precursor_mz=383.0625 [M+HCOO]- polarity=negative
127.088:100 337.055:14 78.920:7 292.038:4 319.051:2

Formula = C15H19BrN2O2
Diagnostic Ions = 78.920 = bromide
Smiles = NC(=O)C1(NC(=O)CCc2ccc(Br)cc2)CCCC1
Name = 1-[3-(4-bromophenyl)propanamido]cyclopentane-1-carboxamide
Instrument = Bruker timsTOF Pro 2
Collision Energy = 40 eV
Ccs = 182.2
